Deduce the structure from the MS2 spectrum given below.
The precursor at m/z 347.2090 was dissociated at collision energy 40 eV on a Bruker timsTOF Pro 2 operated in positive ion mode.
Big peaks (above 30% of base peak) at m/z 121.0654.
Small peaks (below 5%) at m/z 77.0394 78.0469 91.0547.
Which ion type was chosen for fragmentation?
[M+H]+
Deduce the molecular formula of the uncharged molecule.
C18H26N4O3
What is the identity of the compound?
(1-{4-[(4-methoxyphenyl)methyl]-1,4-diazepane-1-carbonyl}cyclopropyl)urea
Annotated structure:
COc1ccc(CN2CCCN(C(=O)C3(NC(N)=O)CC3)CC2)cc1
